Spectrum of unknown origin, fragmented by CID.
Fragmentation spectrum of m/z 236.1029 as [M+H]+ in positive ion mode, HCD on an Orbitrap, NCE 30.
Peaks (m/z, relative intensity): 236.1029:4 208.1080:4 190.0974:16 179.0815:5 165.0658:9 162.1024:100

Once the [M+H]+ adduct is accounted for, M = 236.1029 - 1.0073 = 235.0956 Da.
Formula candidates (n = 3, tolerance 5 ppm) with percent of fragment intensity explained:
C11H13N3O3 -0.3 ppm, 100%
C9H15F2N3S +0.6 ppm, 0%
C6H14ClN7O +3.4 ppm, 3%
In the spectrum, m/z 162.1024 is attributed to C9H12N3+ from C11H13N3O3, which C6H14ClN7O cannot reproduce.
Formula C11H13N3O3 matches the most product ion signal (-0.3 ppm, 7 rings plus double bonds).
Fragment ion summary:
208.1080 C10H14N3O2+, loss of carbon monoxide (CO)
190.0974 C10H12N3O+, loss of formic acid (or H2O + CO) (CH2O2)
179.0815 C9H11N2O2+, loss of C2H3NO
165.0658 C8H9N2O2+, loss of C3H5NO
162.1024 C9H12N3+, loss of C2H2O3
Explained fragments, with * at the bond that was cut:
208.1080 *CN(CCN(*)C)c1cccc(C(=O)O)n1
190.0974 *c1cccc(N2CCN(C)C(=O)C2)n1
179.0815 *CCN(C*)c1cccc(C(=O)O)n1
Thus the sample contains 6-(4-methyl-3-oxopiperazin-1-yl)pyridine-2-carboxylic acid (C11H13N3O3), drawn as CN1CCN(c2cccc(C(=O)O)n2)CC1=O.
